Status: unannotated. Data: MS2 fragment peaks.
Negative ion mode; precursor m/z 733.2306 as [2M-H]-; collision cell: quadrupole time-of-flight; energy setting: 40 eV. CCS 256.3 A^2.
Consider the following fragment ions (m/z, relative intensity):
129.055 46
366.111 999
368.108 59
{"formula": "C18H22ClNO5", "groups": "carboxylic acid; amide; benzene ring; morpholine; aryl chloride", "smiles": "O=C(O)CC1CN(C(=O)C2(c3ccccc3Cl)CCOCC2)CCO1"}
